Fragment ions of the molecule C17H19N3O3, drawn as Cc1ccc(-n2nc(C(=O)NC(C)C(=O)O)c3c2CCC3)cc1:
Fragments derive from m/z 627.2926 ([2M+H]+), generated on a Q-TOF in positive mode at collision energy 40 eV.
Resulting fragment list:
#1 225.103 84 (C14H13N2O+)
#2 243.113 9
#3 268.144 5 (C16H18N3O+)
#4 296.138 3 (C17H18N3O2+)
#5 314.150 100 (C17H20N3O3+)
CCS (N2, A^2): 243.8
